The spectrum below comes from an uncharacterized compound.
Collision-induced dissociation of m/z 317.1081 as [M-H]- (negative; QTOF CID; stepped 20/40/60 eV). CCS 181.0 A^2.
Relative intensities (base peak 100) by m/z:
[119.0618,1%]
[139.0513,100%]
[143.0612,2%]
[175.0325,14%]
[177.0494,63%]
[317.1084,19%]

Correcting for [M-H]-, the parent compound comes out at 317.1081 + 1.0073 = 318.1154 Da.
59 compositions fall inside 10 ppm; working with C15H18N4O2S (+1.0 ppm; RDBE 9).
Interpretation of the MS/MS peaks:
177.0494 C9H9N2S-, loss of C6H8N2O2
175.0325 C9H7N2S-, loss of C6H10N2O2
139.0513 C6H7N2O2-, loss of C9H10N2S
Taken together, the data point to N-cyclopropyl-2-({2,4,5-trimethylthieno[2,3-d]pyrimidin-6-yl}formamido)acetamide (C15H18N4O2S; Cc1nc(C)c2c(C)c(C(=O)NCC(=O)NC3CC3)sc2n1).
